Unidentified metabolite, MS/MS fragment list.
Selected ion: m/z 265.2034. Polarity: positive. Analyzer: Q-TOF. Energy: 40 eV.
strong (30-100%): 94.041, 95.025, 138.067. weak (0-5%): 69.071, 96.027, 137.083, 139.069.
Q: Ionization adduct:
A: [M+H]+
Q: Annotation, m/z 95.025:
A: C4H3N2O+
Q: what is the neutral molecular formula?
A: C14H24N4O
Q: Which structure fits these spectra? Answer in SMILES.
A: CCCC(NCCNC(=O)c1ccn[nH]1)C1CCC1
Q: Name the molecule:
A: N-{2-[(1-cyclobutylbutyl)amino]ethyl}-1H-pyrazole-5-carboxamide
